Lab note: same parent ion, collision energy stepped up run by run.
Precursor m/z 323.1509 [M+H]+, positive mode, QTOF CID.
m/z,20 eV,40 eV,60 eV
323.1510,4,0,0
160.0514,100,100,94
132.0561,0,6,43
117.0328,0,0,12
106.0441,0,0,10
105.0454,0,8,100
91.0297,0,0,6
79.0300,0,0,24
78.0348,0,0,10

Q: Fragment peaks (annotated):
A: 160.0514 C8H6N3O+; 132.0561 C7H6N3+; 117.0328 C8H5O+
Q: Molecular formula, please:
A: C18H18N4O2
Q: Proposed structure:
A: c1cccc(C2CN(C(=O)c3c(C)nn4cccnc34)CCO2)c1
